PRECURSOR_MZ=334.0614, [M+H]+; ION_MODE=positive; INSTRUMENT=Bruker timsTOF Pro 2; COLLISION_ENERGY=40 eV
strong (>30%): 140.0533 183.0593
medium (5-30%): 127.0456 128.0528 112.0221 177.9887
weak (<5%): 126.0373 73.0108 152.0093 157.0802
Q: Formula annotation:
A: C11H13F2N5OS2
Q: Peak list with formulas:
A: 183.0593 C8H11N2OS+; 177.9887 C4H2F2N3OS+; 140.0533 C7H10NS+; 128.0528 C6H10NS+; 126.0373 C6H8NS+
Q: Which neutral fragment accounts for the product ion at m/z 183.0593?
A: C3H3F2N3S
Q: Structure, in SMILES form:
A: Cc1cnc(C(C)CNC(=O)Nc2nnc(C(F)F)s2)s1
